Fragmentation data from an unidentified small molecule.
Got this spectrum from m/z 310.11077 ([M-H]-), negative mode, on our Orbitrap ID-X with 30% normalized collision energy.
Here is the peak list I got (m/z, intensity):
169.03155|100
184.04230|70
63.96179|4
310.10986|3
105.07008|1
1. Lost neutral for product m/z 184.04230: C7H10O2
2. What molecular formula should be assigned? C15H21NO4S
3. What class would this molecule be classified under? Benzenesulfonamides
4. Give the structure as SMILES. Cc1ccc(C)c(S(=O)(=O)NC2(C(=O)O)CCCCC2)c1
